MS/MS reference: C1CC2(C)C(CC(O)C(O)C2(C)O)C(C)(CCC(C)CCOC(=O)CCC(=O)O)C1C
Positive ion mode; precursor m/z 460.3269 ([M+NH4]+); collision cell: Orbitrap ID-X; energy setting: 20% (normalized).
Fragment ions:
159.1169 10 C12H15+
187.1485 7 C14H19+
271.2425 25 C20H31+
289.2532 34 C20H33O+
307.2635 10 C20H35O2+
377.2690 19 C23H37O4+
389.2693 100 C24H37O4+
407.2799 41 C24H39O5+
